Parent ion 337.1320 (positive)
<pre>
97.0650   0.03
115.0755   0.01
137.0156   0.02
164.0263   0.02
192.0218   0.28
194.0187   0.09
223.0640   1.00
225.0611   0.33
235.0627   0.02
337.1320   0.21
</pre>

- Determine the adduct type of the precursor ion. [M+H]+
- Formula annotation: C17H21ClN2O3
- Identify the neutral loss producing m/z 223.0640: C6H10O2
- Structure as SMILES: CN(Cc1coc(-c2cccc(Cl)c2)n1)C1(CO)CCOCC1
- Instrument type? Bruker timsTOF Pro 2
- Which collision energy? 20 eV
- CCS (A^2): 181.5
